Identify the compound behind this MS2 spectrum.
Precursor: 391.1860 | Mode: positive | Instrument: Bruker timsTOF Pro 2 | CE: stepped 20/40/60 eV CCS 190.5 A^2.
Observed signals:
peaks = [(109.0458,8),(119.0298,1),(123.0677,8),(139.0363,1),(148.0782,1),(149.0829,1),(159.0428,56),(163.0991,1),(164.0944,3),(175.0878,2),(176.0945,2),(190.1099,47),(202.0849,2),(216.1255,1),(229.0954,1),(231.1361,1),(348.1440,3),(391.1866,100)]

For [M+H]+ the neutral molecule weighs 391.1860 - 1.0073 = 390.1787.
108 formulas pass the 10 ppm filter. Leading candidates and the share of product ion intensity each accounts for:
C19H21F3N6 +1.9 ppm, 99%
C16H23ClN10 -2.2 ppm, 92%
C17H27FN2O7 -3.9 ppm, 88%
Result: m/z 109.0458 explained (C7H6F+, C19H21F3N6); not explained (C16H23ClN10).
In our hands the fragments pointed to C19H21F3N6: +1.9 ppm, RDBE 11.
Observed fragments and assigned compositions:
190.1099 C9H12N5+, loss of C10H10F3N
159.0428 C8H6F3+, loss of C11H16N6
109.0458 C7H6F+, loss of C12H16F2N6
Putative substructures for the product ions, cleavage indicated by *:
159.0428 *Cc1cccc(C(F)(F)F)c1
The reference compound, CCc1cc(N2CCN(Cc3cccc(C(F)(F)F)c3)CC2)n2ncnc2n1, has the formula C19H21F3N6.
